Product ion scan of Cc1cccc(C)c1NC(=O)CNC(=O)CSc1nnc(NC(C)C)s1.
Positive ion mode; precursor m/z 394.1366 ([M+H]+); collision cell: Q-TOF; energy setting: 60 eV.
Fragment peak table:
m/z | INTENSITY | annotation
:-: | :-: | :-:
59.9910 | 0.07 | CH2NS+
70.0404 | 0.32 | 
86.0603 | 0.09 | 
98.0352 | 1.00 | 
102.0014 | 0.07 | C3H4NOS+
102.0374 | 0.61 | 
104.0337 | 0.03 | 
105.0704 | 0.10 | C8H9+
107.0744 | 0.03 | C7H9N+
112.0877 | 0.25 | 
120.0810 | 0.07 | C8H10N+
122.0967 | 0.23 | C8H12N+
132.0807 | 0.07 | C9H10N+
133.9854 | 0.03 | C2H4N3S2+
134.0972 | 0.18 | C9H12N+
140.0824 | 0.49 | 
145.9838 | 0.06 | C3H4N3S2+
173.9795 | 0.11 | C4H4N3OS2+
174.0158 | 0.10 | C5H8N3S2+
216.0262 | 0.17 | C7H10N3OS2+
CCS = 188.7
